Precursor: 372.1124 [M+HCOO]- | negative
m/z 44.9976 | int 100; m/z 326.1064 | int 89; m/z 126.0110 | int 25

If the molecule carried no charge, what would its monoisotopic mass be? 327.1138. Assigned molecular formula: C18H18ClN3O. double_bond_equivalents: 11. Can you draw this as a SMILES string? Cc1cc2cc(CNC(=O)Nc3ccc(Cl)cc3)ccc2n1C. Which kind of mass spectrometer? Orbitrap ID-X. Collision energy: 15% (normalized).
